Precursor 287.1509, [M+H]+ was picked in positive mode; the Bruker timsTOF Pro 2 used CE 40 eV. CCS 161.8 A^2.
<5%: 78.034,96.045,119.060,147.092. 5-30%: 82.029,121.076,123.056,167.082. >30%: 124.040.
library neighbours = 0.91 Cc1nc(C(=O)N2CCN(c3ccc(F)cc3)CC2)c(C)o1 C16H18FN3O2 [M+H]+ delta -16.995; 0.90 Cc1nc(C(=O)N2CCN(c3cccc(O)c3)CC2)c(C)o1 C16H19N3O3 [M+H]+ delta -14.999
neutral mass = 286.1430
candidate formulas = C12H19FN4O3 (-1.7 ppm), C15H18N4O2 (+2.3 ppm), C9H23ClN4O4 (+9.9 ppm); 23 CHNOPSFCl formulas within 10 ppm
formula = C15H18N4O2
fragments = 124.040 C6H6NO2+, 123.056 C6H7N2O+, 82.029 C4H4NO+
groups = amide, pyridine, piperazine
smiles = Cc1nc(C(=O)N2CCN(c3ccccn3)CC2)c(C)o1
